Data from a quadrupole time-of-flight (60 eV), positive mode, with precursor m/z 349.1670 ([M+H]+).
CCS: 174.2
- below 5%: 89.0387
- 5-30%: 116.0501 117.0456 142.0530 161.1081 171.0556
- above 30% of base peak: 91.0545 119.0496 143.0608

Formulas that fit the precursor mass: C17H29FO2S2 (+1.2 ppm), C20H20N4O2 (+3.2 ppm), C20H28OS2 (+4.5 ppm); 59 CHNOPSFCl formulas within 10 ppm. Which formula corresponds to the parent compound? C20H20N4O2. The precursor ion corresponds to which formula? C20H21N4O2+. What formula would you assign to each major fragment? 171.0556 C10H7N2O+, 161.1081 C10H13N2+, 143.0608 C9H7N2+, 142.0530 C9H6N2+, 119.0496 C8H7O+, 116.0501 C8H6N+, 91.0545 C7H7+, 89.0387 C7H5+. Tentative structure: Cc1cccc(C(=O)NCCNC(=O)c2cccc(-n3cccn3)c2)c1.
